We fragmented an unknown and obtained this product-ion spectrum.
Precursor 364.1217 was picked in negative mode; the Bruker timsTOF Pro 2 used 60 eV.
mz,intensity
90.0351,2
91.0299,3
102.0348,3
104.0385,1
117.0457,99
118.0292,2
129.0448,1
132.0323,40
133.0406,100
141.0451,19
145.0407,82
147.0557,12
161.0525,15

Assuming [M-H]-, subtracting the adduct gives 364.1217 + 1.0073 = 365.1290 Da for the neutral.
Elemental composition C19H16FN5O2 (+0.5 ppm, RDBE 14), picked from 84 formulas within 10 ppm.
Observed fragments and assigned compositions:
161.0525 C9H6FN2-, loss of C10H9N3O2
147.0557 C8H7N2O-, loss of C11H8FN3O
145.0407 C8H5N2O-, loss of C11H10FN3O
141.0451 C9H5N2-, loss of C10H10FN3O2
133.0406 C7H5N2O-, loss of C12H10FN3O
117.0457 C7H5N2-, loss of C12H10FN3O2
Suggested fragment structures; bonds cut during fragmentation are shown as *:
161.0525 *c1ccc(-n2ccnc2)c(F)c1
147.0557 *Cn1c(=O)[nH]c2ccccc21
145.0407 *Cn1c(=O)[nH]c2ccccc21
141.0451 *c1ccc(-n2ccnc2)c(*)c1
The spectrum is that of N-{[3-fluoro-4-(1H-imidazol-1-yl)phenyl]methyl}-2-(2-oxo-2,3-dihydro-1H-1,3-benzodiazol-1-yl)acetamide, C19H16FN5O2, SMILES O=C(Cn1c(=O)[nH]c2ccccc21)NCc1ccc(-n2ccnc2)c(F)c1.
